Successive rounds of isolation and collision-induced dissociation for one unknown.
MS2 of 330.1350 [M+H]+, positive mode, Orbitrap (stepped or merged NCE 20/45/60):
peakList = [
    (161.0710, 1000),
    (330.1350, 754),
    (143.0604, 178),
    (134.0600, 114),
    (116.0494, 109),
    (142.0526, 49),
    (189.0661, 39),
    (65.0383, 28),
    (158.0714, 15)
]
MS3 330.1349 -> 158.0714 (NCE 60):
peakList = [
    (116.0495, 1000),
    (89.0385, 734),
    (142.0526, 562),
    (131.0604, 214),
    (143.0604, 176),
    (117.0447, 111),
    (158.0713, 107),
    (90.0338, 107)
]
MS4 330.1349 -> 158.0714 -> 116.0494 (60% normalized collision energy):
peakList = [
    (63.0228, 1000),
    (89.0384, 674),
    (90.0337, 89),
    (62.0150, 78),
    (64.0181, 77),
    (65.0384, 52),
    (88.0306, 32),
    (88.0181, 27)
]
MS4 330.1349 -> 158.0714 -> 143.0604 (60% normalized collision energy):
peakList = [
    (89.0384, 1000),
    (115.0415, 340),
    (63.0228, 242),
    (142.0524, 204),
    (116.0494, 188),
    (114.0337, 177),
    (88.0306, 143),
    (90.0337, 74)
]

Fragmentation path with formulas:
C19H16N5O+ -(C10H8N2O)-> C9H8N3+ -(CH2N2)-> C8H6N+
C19H16N5O+ -(C10H8N2O)-> C9H8N3+ -(HN)-> C9H7N2+
{"formula": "C19H15N5O", "smiles": "O=C(c1cc(-n2cccc2)ccn1)N1CCn2c1nc1ccccc12"}
